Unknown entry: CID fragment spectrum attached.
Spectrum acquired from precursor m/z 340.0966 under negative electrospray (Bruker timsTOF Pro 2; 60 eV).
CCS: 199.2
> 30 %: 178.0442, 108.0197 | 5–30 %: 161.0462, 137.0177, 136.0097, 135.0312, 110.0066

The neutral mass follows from [M-H]- as 340.0966 + 1.0073 = 341.1039 Da.
Formula: C15H15N7OS, -5.9 ppm, RDBE 12 (one of 74 candidates at 10 ppm).
Annotated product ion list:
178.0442 C8H8N3S-, loss of C7H6N4O
161.0462 C7H5N4O-, loss of C8H9N3S
135.0312 C5H3N4O-, loss of C10H11N3S
Fragmentation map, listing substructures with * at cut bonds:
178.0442 *Nc1nc(C)nc2scc(C)c12
161.0462 *C(C)c1nnc2c(=O)[nH]ccn12
135.0312 *c1nnc2c(=O)[nH]ccn12
Annotation: Cc1nc(NC(C)c2nnc3c(=O)[nH]ccn23)c2c(C)csc2n1, C15H15N7OS
